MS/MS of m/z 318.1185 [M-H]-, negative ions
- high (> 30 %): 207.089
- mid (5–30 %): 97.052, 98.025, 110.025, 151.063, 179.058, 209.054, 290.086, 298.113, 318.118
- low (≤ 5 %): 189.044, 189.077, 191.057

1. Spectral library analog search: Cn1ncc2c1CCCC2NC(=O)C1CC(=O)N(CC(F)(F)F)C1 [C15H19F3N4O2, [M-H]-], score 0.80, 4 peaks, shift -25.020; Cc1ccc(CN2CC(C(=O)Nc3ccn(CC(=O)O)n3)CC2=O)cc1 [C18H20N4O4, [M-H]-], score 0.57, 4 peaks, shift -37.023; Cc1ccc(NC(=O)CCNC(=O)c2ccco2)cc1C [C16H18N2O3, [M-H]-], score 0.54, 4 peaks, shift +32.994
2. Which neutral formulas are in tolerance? C12H16F3N5O2 (+0.5 ppm), C10H21N7OS2 (+2.7 ppm), C15H18FN5S (-2.9 ppm), C8H23FN5O3PS (+4.5 ppm); 39 CHNOPSFCl formulas within 10 ppm
3. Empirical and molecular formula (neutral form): C12H16F3N5O2
4. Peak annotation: 298.113 C12H14F2N5O2-; 290.086 C10H11F3N5O2-; 207.089 C9H11N4O2-; 98.025 C4H4NO2-; 97.052 C3H5N4-
5. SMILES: CCn1cnnc1CNC(=O)C1CC(=O)N(CC(F)(F)F)C1
6. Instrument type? Bruker timsTOF Pro 2
7. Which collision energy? 20/40/60 eV combined
8. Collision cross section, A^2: 169.8
